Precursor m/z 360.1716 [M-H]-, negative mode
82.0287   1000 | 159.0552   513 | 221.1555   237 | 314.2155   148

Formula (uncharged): C22H23N3O2. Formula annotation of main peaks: 159.0552 C9H7N2O-, 82.0287 C4H4NO-. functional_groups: amide, benzene ring, pyridine. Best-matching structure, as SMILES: Cc1onc(-c2cccnc2)c1C(=O)NCC1(Cc2ccccc2)CCC1. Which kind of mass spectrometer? Bruker timsTOF Pro 2. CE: 40 eV. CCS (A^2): 209.4.
